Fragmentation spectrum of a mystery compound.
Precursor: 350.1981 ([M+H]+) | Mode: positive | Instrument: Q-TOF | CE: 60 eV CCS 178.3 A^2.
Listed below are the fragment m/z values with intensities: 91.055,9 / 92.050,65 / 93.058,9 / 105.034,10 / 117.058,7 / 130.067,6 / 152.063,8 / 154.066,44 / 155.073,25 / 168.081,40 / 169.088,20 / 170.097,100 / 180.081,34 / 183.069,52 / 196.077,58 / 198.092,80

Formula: C20H23N5O
Smiles: c1ccc(COc2cccc(CN3CCCC(n4cncn4)C3)c2)nc1
